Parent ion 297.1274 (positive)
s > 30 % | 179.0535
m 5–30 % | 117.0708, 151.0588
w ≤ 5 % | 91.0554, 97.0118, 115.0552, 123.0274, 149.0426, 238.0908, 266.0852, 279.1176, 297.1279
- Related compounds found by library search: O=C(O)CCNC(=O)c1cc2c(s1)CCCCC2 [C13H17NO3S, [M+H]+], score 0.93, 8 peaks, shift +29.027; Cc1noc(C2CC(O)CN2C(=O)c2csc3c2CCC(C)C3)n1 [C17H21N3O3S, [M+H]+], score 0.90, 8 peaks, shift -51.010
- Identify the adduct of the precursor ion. [M+H]+
- Candidate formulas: C14H20N2O3S (+2.2 ppm), C9H15F3N6O2 (-2.5 ppm), C13H22ClFO4 (+3.6 ppm); 32 CHNOPSFCl formulas within 10 ppm
- Proposed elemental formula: C14H20N2O3S
- Inferred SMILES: CNC(=O)C(O)CNC(=O)c1csc2c1CCC(C)C2
- Instrument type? Bruker timsTOF Pro 2
- CE: stepped 20/40/60 eV
- CCS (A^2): 171.9
